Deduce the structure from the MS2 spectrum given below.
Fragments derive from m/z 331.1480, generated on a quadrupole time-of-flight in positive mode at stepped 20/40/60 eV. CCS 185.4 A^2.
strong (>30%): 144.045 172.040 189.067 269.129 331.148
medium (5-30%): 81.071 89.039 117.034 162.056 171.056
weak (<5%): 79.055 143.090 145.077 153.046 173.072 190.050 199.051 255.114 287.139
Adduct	[M+H]+
Fragments	269.129 C16H17N2O2+, 189.067 C10H9N2O2+, 172.040 C10H6NO2+, 171.056 C10H7N2O+, 144.045 C9H6NO+, 143.090 C8H15S+, 81.071 C6H9+, 79.055 C6H7+
Formula	C18H22N2O2S
Groups	amide; thioether; benzene ring; pyridine
Smiles	CCSC1CCCC(NC(=O)c2cc3ccccc3c(=O)[nH]2)C1
